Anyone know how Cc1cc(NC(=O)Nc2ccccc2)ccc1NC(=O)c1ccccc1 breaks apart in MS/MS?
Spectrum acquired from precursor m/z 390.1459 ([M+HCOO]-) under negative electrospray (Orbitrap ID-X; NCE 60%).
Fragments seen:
Mass	Int. (%)	ion
41.998	5	CNO-
44.998	4
92.050	18	C6H6N-
119.061	7	C7H7N2-
120.069	4	C7H8N2-
147.056	39	C8H7N2O-
173.035	5	C9H5N2O2-
207.092	16	C14H11N2-
210.079	7
225.102	100	C14H13N2O-
233.071	11	C15H9N2O-
251.082	20	C15H11N2O2-
